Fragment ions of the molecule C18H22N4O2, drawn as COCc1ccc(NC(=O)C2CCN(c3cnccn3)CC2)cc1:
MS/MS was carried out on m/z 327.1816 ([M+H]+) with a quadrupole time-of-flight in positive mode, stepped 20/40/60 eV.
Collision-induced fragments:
106.0662 10 [C7H8N+] | 108.0567 27 [C5H6N3+] | 134.0725 8 [C7H8N3+] | 162.1035 25 [C9H12N3+] |
172.0877 3 [C10H10N3+] | 190.0989 100 [C10H12N3O+] | 295.1560 13 [C17H19N4O+] | 327.1829 6 [C18H23N4O2+]
